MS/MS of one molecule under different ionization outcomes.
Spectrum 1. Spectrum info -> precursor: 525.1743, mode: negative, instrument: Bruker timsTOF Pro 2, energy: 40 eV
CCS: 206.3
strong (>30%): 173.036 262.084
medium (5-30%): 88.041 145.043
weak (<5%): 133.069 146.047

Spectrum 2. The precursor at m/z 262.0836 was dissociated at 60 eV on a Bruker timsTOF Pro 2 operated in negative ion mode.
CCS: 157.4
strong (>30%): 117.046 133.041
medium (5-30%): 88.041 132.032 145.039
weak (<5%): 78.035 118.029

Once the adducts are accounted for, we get 263.0908 from 525.1743 as [2M-H]-; 263.0909 from 262.0836 as [M-H]-.
Q: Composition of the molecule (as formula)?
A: C12H13N3O4
Q: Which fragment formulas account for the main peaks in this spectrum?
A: from the [M-H]- precursor, 145.039 C8H5N2O-, 133.041 C7H5N2O-, 117.046 C7H5N2-, 88.041 C3H6NO2-
Q: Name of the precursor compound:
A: (2S)-2-[2-(2-oxo-2,3-dihydro-1H-1,3-benzodiazol-1-yl)acetamido]propanoic acid
Q: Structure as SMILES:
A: CC(NC(=O)Cn1c(=O)[nH]c2ccccc21)C(=O)O
